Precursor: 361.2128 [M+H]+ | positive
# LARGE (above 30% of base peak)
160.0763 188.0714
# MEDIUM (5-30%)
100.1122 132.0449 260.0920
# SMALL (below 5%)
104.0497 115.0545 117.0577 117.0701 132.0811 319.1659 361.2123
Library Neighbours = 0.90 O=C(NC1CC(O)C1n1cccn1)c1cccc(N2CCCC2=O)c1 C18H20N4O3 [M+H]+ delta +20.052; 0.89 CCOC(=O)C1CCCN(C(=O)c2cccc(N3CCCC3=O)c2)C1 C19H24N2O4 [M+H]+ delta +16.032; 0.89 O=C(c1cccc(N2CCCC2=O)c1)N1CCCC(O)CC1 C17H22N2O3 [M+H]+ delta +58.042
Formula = C20H28N2O4
Fragments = 260.0920 C14H14NO4+, 188.0714 C11H10NO2+, 160.0763 C10H10NO+
Name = 1-[bis(propan-2-yl)carbamoyl]ethyl 3-(2-oxopyrrolidin-1-yl)benzoate
Smiles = CC(C)N(C(=O)C(C)OC(=O)c1cccc(N2CCCC2=O)c1)C(C)C
Instrument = Bruker timsTOF Pro 2
Collision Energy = 20/40/60 eV combined
Ccs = 191.4
